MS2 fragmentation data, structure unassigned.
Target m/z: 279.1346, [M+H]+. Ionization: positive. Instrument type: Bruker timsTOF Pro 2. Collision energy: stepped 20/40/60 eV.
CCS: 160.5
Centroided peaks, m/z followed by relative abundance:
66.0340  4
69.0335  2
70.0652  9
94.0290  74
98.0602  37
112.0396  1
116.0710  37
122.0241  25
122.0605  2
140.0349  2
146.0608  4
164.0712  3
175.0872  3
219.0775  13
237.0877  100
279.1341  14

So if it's [M+H]+, the molecule itself is 279.1346 - 1.0073 = 278.1273 Da.
Against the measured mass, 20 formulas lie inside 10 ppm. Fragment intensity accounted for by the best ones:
C14H18N2O4 +2.4 ppm, 100%
C12H20F2N2OS +3.2 ppm, 77%
C8H19N6O3P +6.1 ppm, 60%
Alternative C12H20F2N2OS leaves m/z 116.0710 unexplained; C14H18N2O4 annotates it as C5H10NO2+.
C14H18N2O4 (+2.4 ppm, RDBE 7) gives the best fit to the product ions.
The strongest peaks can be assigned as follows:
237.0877 C11H13N2O4+, loss of propene (C3H6)
122.0241 C6H4NO2+, loss of C8H15NO2
116.0710 C5H10NO2+, loss of C9H9NO2
98.0602 C5H8NO+, loss of C9H11NO3
94.0290 C5H4NO+, loss of C9H15NO3
Cleaved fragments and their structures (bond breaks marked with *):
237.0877 *Oc1cccnc1C(=O)N1CCC(C(=O)O)C1
122.0241 *Oc1cccnc1C(*)=O
116.0710 *N1CCC(C(=O)O)C1
94.0290 *Oc1cccnc1*
Assigned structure C1CC(C(=O)O)CN1C(=O)c1ncccc1OC(C)C; molecular formula C14H18N2O4.
